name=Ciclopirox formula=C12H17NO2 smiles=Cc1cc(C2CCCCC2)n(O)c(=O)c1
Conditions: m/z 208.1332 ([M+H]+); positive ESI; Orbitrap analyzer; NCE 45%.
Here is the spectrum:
MID-SIZE PEAKS (5-30%): m/z 67.0539 [C5H7+]	79.0539	82.0648 [C5H8N+]	83.0852 [C6H11+]	105.0695	120.0804 [C8H10N+]	122.0598 [C7H8NO+]	137.0832 [C8H11NO+]	148.0754 [C9H10NO+]	162.1275 [C11H16N+]	190.1224 [C12H16NO+]
BIG PEAKS (above 30% of base peak): m/z 53.0384 [C4H5+]	55.0540 [C4H7+]	80.0491 [C5H6N+]	81.0696 [C6H9+]	94.0648 [C6H8N+]	123.0676 [C7H9NO+]	136.0754 [C8H10NO+]	162.0911 [C10H12NO+]	208.1331 [C12H18NO2+]
